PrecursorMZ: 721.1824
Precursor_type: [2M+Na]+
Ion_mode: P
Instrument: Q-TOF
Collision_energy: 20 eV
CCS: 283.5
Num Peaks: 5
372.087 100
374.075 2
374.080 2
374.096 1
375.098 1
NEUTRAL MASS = 349.0959
FORMULA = C15H18F3NO3S
